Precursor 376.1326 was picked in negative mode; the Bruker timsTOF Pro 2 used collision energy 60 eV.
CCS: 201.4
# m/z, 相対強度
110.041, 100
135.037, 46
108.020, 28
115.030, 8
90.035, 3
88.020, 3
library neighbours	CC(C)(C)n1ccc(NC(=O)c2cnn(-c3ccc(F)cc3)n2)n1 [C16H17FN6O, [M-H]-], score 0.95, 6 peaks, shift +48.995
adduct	[M-H]-
formula	C19H16FN7O
smiles	O=C(Nc1ccn(CCc2ccncc2)n1)c1cnn(-c2ccc(F)cc2)n1
